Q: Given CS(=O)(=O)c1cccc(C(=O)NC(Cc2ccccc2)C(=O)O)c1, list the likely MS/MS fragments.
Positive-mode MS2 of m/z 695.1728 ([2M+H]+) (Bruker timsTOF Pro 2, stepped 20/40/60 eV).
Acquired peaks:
strong (>30%): 183.0108 [C8H7O3S+] 302.0854 [C16H16NO3S+] 348.0909 [C17H18NO5S+]
medium (5-30%): 120.0813 [C8H10N+] 330.0798 [C17H16NO4S+]
CCS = 247.3
